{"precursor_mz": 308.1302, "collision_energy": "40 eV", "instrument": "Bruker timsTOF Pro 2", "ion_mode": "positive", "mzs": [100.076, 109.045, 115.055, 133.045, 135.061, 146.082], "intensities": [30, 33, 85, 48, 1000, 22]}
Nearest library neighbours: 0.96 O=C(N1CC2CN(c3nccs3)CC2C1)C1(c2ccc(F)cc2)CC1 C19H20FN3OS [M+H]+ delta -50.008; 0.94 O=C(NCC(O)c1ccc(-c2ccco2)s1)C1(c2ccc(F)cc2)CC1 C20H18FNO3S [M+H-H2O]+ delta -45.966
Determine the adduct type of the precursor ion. [M+H]+
Determine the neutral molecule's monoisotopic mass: 307.1220
Chemical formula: C16H18FNO4
Fragmentation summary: 135.061 C9H8F+, 133.045 C9H6F+, 115.055 C9H7+, 109.045 C7H6F+, 100.076 C5H10NO+
Anything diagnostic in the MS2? 109.045 = fluorobenzyl; 100.076 = methylene-morpholinium
How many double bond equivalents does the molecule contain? 8
What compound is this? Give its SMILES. CC1CN(C(=O)C2CCc3cc(F)ccc32)CC(C(=O)O)O1
